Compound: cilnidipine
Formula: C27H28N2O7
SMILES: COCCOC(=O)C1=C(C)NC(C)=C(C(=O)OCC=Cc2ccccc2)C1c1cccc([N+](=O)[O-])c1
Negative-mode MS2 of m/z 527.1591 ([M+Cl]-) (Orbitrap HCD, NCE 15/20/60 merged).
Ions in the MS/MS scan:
LARGE [above 30% of base peak]: 491.180. MEDIUM [5-30%]: 45.993 / 92.026 / 122.024 / 237.066. SMALL [below 5%]: 224.071 / 149.047 / 357.109 / 150.056 / 207.068 / 368.147.
